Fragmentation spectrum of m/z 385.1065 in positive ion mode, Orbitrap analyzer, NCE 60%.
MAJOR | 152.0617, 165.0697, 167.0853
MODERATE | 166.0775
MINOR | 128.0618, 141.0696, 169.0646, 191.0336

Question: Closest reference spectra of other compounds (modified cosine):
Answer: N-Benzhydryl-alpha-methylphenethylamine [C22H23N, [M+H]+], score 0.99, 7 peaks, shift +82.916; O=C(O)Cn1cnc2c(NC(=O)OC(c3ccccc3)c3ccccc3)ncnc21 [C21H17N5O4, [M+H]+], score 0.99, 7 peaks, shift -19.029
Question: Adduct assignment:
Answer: [M+H]+
Question: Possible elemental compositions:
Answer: C11H19Cl2FN8O2 (0.0 ppm), C24H16O5 (-1.4 ppm), C16H24Cl2F2N2S (-3.4 ppm); 88 CHNOPSFCl formulas within 5 ppm
Question: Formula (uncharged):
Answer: C24H16O5
Question: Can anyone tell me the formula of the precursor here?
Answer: C24H17O5+
Question: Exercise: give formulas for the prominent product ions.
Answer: 167.0853 C13H11+; 166.0775 C13H10+; 165.0697 C13H9+
Question: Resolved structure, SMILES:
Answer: O=C(OC(C(=O)c1ccccc1)c1ccccc1)c1cc2ccccc2oc1=O
Question: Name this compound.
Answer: 2-oxo-1,2-diphenylethyl 2-oxo-2H-chromene-3-carboxylate
